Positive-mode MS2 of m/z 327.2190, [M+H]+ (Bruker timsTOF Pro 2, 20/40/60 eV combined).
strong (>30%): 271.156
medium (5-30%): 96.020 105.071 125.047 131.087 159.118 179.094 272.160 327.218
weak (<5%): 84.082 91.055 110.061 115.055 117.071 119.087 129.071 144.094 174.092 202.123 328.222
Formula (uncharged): C19H26N4O. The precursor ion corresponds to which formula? C19H27N4O+. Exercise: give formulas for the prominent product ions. 271.156 C15H19N4O+; 179.094 C8H11N4O+; 159.118 C12H15+; 131.087 C10H11+; 125.047 C4H5N4O+; 105.071 C8H9+; 96.020 C3H2N3O+; 84.082 C5H10N+. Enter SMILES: Cc1ccccc1C1CCN(C(=O)c2ncn(C(C)(C)C)n2)CC1.
